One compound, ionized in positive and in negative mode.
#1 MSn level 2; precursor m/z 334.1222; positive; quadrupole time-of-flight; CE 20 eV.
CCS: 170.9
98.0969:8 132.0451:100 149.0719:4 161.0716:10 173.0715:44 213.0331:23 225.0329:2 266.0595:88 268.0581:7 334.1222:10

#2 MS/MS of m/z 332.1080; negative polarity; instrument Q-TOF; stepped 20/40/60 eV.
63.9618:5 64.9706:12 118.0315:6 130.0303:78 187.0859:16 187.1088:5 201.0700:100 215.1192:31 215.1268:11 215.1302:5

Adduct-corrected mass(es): 333.1149 from 334.1222 as [M+H]+, 333.1153 from 332.1080 as [M-H]-.
Formula: C16H19N3O3S
Fragments: from the [M-H]- precursor, 201.0700 C8H13N2O2S-, 130.0303 C8H4NO-, 64.9706 HO2S-, 63.9618 O2S-
Smiles: N#CCCN(CC1CCC1)S(=O)(=O)Cc1noc2ccccc12
